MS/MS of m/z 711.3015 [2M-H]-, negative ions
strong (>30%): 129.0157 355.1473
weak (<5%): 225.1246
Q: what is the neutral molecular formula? C17H22F2N2O4. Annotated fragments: 355.1473 C17H21F2N2O4-, 225.1246 C11H17N2O3-, 129.0157 C6H3F2O-. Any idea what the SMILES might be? CC(Oc1cccc(F)c1F)C(=O)N1CCN(CCCC(=O)O)CC1. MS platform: Bruker timsTOF Pro 2. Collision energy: 20/40/60 eV combined. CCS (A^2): 255.2.
